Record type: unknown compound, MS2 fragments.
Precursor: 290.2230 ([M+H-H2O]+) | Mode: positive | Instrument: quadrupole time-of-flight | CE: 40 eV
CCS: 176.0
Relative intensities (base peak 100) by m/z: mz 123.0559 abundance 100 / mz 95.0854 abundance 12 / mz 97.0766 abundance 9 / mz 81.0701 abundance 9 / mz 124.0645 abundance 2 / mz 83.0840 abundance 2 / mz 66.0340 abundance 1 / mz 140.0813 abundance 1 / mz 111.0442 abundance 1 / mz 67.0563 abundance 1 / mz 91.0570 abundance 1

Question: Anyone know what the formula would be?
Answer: C17H29N3O2
Question: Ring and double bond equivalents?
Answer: 5
Question: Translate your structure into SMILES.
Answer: Cc1cc(C(=O)NCC2(O)CCC(C(C)(C)C)CC2)n(C)n1
